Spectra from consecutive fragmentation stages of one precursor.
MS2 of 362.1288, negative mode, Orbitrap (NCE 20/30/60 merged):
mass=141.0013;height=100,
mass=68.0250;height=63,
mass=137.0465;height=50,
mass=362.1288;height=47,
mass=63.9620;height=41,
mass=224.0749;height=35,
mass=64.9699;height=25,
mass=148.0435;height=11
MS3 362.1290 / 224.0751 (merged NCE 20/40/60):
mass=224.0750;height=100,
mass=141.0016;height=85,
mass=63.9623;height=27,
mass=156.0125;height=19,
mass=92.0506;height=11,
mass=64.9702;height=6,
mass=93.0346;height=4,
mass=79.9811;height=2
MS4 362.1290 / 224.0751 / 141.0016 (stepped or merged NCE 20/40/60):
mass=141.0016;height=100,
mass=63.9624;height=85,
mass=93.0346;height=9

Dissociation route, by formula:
C16H20N5O3S-, minus C5H6N4O gives C11H14NO2S-, minus C5H9N gives C6H5O2S-
Question: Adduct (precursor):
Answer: [M-H]-
Question: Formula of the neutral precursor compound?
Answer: C16H21N5O3S
Question: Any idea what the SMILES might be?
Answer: O=C(NCCn1cncn1)c1ccccc1S(=O)(=O)N1CCCCC1
